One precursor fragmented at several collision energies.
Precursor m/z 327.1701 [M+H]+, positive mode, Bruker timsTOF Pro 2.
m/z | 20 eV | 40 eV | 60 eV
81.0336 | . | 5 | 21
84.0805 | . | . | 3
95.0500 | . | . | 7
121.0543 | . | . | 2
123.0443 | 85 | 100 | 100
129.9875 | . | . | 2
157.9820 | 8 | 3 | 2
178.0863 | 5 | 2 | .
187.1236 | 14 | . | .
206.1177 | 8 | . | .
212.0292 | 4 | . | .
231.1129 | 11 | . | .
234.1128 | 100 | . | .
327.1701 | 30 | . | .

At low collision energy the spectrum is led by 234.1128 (C13H16NO3+); at high energy, 123.0443 (C7H7O2+) takes over.
1. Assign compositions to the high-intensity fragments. 234.1128 C13H16NO3+; 231.1129 C13H15N2O2+; 187.1236 C12H15N2+; 123.0443 C7H7O2+; 81.0336 C5H5O+
2. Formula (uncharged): C19H22N2O3
3. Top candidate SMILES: Cc1cc(C(=O)N2CCCC(C(=O)Nc3ccccc3)C2)c(C)o1
